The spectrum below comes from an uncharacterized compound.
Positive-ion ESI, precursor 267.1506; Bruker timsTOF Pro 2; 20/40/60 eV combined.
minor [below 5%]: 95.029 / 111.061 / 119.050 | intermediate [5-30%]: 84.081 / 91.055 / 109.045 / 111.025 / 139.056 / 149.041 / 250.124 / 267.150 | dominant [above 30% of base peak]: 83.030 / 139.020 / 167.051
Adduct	[M+H]+
Fragments	167.051 C9H8FO2+; 139.020 C7H4FO2+; 83.030 C5H4F+
Formula	C14H19FN2O2
Rdbe	6
Smiles	N1(C(=O)c2cccc(F)c2OCC)CCCC(N)C1
